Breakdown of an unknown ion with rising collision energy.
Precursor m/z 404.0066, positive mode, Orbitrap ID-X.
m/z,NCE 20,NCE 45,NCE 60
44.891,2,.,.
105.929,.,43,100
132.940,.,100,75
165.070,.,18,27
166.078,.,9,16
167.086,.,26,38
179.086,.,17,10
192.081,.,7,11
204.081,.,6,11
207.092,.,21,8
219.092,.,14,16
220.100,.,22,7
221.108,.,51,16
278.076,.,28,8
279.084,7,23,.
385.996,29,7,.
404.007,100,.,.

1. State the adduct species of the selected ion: [M+H]+
2. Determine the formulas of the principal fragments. 385.996 C17H13BrN3OS+; 279.084 C16H13N3S+; 278.076 C16H12N3S+; 219.092 C15H11N2+; 167.086 C13H11+; 166.078 C13H10+; 165.070 C13H9+
3. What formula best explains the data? C17H14BrN3O2S
4. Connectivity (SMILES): O=C(O)CSc1nnc(Br)n1-c1ccc(C2CC2)c2ccccc12
5. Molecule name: Lesinurad
